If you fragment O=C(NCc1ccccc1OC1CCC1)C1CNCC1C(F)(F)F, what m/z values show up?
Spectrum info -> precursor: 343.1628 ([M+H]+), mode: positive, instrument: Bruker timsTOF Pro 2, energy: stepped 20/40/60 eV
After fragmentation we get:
Tall:
91.0548 107.0499 119.0501 133.0657 161.0972 343.1634 [C17H22F3N2O2+]
Medium:
105.0705 166.0482 [C6H7F3NO+] 183.0749 [C6H10F3N2O+] 195.0752 [C7H10F3N2O+] 271.1057 [C13H14F3N2O+] 289.1165 [C13H16F3N2O2+]
Collision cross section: 180.4
